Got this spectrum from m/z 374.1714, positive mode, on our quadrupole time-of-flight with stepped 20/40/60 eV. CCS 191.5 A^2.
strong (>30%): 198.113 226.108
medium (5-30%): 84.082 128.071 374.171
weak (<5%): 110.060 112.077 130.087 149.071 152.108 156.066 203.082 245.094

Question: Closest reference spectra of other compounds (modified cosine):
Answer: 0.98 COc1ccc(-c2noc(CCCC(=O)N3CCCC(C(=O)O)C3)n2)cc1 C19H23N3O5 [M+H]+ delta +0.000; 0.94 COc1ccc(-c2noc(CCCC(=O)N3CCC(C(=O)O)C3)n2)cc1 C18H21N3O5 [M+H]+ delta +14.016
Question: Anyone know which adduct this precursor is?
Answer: [M+H]+
Question: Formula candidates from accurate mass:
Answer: C19H23N3O5 (+0.9 ppm), C10H28N7O4PS (-5.3 ppm), C10H22F3N9OS (+5.7 ppm), C18H26F2NO3P (+6.1 ppm), C12H28N3O8P (+7.3 ppm); 76 CHNOPSFCl formulas within 10 ppm
Question: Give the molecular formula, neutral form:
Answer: C19H23N3O5
Question: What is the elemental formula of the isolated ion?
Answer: C19H24N3O5+
Question: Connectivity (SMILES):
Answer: c1cc(-c2noc(CCCC(=O)N3CCC(C)(C(=O)O)C3)n2)ccc1OC
